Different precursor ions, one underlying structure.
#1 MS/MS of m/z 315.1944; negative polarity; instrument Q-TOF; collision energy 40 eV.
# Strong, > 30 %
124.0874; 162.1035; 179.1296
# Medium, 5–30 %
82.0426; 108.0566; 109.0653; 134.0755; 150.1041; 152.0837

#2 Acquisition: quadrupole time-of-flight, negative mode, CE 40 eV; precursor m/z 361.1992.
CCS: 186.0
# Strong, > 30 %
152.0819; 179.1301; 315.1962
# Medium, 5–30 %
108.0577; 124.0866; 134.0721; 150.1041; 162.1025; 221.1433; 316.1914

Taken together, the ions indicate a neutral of 316.2017 from 315.1944 as [M-H]-; 316.2010 from 361.1992 as [M+HCOO]-.
- What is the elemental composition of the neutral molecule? C16H24N6O
- Interpreted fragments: from the [M-H]- precursor, 179.1296 C9H15N4-, 162.1035 C9H12N3-, 124.0874 C6H10N3-, 109.0653 C7H9O-, 82.0426 C3H4N3-
- What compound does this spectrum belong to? 3-(1-methyl-1H-pyrazol-4-yl)-N-[3-(propan-2-yl)-5H,6H,7H,8H-[1,2,4]triazolo[4,3-a]pyridin-6-yl]propanamide
- SMILES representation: CC(C)c1nnc2n1CC(NC(=O)CCc1cnn(C)c1)CC2
